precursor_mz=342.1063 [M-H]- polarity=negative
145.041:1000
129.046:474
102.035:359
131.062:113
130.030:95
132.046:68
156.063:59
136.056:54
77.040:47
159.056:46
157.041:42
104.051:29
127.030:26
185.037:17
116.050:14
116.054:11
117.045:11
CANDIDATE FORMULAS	C18H15F2N3O2 (+1.0 ppm), C14H27Cl2NO2S (-1.1 ppm), C11H26N3O3PS2 (-5.1 ppm), C11H20F2N3O5P (+7.9 ppm); 70 CHNOPSFCl formulas within 10 ppm
FORMULA	C18H15F2N3O2
PRECURSOR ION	C18H14F2N3O2-
FRAGMENTS	145.041 C8H5N2O-; 129.046 C8H5N2-; 102.035 C7H4N-
GROUPS	amide; benzene ring
SMILES	CC(F)(F)c1cccc(NC(=O)Cn2ncc(=O)c3ccccc32)c1
INSTRUMENT	Bruker timsTOF Pro 2
COLLISION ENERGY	40 eV
CCS	180.8
